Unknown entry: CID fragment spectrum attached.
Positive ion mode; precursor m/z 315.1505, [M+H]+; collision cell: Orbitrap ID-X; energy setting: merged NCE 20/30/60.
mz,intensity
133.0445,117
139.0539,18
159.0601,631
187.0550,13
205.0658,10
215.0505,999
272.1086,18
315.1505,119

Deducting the [M+H]+ adduct from the precursor gives 315.1505 - 1.0073 = 314.1432 Da.
Even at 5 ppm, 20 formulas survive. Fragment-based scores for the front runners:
C9H21F2N6O2P +0.2 ppm, 94%
C10H21ClF2N6O -0.4 ppm, 59%
C18H19FN2O2 +0.5 ppm, 100%
C11H19FN8S -1.6 ppm, 98%
C15H20F2N2O3 -3.1 ppm, 63%
Fragments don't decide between C18H19FN2O2 and C11H19FN8S here. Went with C18H19FN2O2 (+0.5 ppm, RDBE 10).
The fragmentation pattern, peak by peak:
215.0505 C13H8FO2+, loss of C5H12N2
159.0601 C11H8F+, loss of C7H12N2O2
Fragment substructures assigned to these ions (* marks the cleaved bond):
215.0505 *C(=O)c1ccc(Oc2ccc(F)cc2)cc1
With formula C18H19FN2O2, the structure that explains the spectrum is O=C(c1ccc(Oc2ccc(F)cc2)cc1)N1CCCNCC1.
